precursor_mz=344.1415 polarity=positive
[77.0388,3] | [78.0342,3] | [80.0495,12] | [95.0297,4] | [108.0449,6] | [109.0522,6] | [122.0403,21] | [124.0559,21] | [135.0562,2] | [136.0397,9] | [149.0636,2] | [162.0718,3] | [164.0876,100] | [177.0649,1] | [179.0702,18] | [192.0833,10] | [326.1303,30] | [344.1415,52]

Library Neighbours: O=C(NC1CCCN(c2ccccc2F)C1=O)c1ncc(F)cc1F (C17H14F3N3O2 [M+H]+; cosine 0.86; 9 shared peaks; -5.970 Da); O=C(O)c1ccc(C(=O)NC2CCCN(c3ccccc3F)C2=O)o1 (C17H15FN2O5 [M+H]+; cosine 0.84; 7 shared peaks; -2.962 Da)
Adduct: [M+H]+
Neutral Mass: 343.1332
Formula: C18H18FN3O3
Precursor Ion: C18H19FN3O3+
Neutral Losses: H2O (water) to 326.1303
Diagnostic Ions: 77.0388 = phenyl
Groups: amide, lactam, benzene ring, pyridine, aryl fluoride
Smiles: Cn1ccc(C(=O)NC2CCCN(c3ccccc3F)C2=O)cc1=O
Name: N-[1-(2-fluorophenyl)-2-oxopiperidin-3-yl]-1-methyl-2-oxo-1,2-dihydropyridine-4-carboxamide
Instrument: Bruker timsTOF Pro 2
Collision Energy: stepped 20/40/60 eV
Ccs: 188.8
